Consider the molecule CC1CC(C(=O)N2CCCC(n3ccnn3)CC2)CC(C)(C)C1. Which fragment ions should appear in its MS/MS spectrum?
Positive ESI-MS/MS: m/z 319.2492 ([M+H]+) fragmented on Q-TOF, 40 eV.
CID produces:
69.0705 5 C5H9+
83.0862 10 C6H11+
98.0971 100 C6H12N+
125.1333 19 C9H17+
250.2175 18 C16H28NO+
Ion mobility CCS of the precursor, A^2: 175.3
